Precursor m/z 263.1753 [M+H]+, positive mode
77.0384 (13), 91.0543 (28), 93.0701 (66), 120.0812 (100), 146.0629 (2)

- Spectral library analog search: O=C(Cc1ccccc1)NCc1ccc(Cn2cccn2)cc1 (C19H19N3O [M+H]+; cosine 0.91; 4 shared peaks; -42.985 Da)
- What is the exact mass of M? 262.1681
- What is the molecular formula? C15H22N2O2
- Any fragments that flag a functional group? 91.0543 = benzyl/tropylium; 77.0384 = phenyl
- Predicted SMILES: O=C(NCc1ccccc1CO)NCC1CCCC1
- MS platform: Bruker timsTOF Pro 2
- CE: 40 eV
- CCS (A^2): 166.2
